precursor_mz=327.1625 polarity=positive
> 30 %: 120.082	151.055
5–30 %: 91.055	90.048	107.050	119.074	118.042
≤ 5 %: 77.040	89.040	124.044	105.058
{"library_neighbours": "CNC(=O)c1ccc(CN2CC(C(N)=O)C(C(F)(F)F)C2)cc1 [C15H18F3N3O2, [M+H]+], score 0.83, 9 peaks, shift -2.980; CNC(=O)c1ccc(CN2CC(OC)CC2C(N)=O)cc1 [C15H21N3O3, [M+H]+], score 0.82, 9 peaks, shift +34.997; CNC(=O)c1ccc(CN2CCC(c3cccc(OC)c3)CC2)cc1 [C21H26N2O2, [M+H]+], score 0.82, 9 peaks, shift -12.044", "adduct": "[M+H]+", "formula": "C18H19FN4O", "precursor_ion": "C18H20FN4O+", "fragments": "107.050 C7H7O+", "smiles": "CCn1c(NCc2ccc(C(=O)NC)cc2)nc2cc(F)ccc21", "name": "4-{[(1-ethyl-5-fluoro-1H-1,3-benzodiazol-2-yl)amino]methyl}-N-methylbenzamide", "instrument": "Bruker timsTOF Pro 2", "collision_energy": "60 eV", "ccs": "182.4"}
